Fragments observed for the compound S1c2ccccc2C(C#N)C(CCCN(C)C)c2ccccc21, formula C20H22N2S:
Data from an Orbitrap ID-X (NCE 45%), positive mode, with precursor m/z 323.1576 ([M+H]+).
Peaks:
{"mz": 46.0647, "int": 6} C2H8N+
{"mz": 58.0647, "int": 14} C3H8N+
{"mz": 129.0694, "int": 4} C10H9+
{"mz": 130.0771, "int": 3} C10H10+
{"mz": 131.0849, "int": 20} C10H11+
{"mz": 173.0415, "int": 3} C11H9S+
{"mz": 197.0415, "int": 46} C13H9S+
{"mz": 203.0726, "int": 10} C15H9N+
{"mz": 210.0497, "int": 5} C14H10S+
{"mz": 218.1088, "int": 12} C17H14+
{"mz": 222.0373, "int": 33} C14H8NS+
{"mz": 223.0574, "int": 8} C15H11S+
{"mz": 225.0732, "int": 6} C15H13S+
{"mz": 236.0528, "int": 100} C15H10NS+
{"mz": 249.0722, "int": 5} C17H13S+
{"mz": 251.0887, "int": 47} C17H15S+
{"mz": 261.0733, "int": 3} C18H13S+
{"mz": 276.0845, "int": 5} C18H14NS+
{"mz": 278.1000, "int": 85} C18H16NS+
{"mz": 323.1578, "int": 18} C20H23N2S+
